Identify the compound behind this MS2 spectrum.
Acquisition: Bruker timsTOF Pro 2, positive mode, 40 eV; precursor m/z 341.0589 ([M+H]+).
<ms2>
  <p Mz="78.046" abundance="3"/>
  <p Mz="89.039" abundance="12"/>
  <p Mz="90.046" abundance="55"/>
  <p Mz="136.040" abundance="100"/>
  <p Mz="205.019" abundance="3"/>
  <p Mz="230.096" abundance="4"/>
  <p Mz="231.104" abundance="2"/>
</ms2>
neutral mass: 340.0518
fragments: 136.040 C7H6NO2+, 90.046 C7H6+, 89.039 C7H5+
formula: C17H12N2O4S
rdbe: 13
smiles: c12c3cccc1cccc2S(=O)(=O)N3Cc1cccc([N+](=O)[O-])c1
